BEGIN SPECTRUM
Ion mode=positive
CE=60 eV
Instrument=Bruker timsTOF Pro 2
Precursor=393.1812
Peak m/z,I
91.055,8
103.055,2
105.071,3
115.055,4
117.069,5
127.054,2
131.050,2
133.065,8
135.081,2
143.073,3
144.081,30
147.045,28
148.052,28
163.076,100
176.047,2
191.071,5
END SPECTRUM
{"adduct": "[M+H]+", "neutral_mass": "392.1736", "precursor_ion": "C23H25N2O4+", "diagnostic_ions": "91.055 = benzyl/tropylium", "formula": "C23H24N2O4", "rdbe": "13", "smiles": "COC(=O)C(NC(=O)CC(C)c1c[nH]c2ccccc12)c1ccc2c(c1)CCO2"}
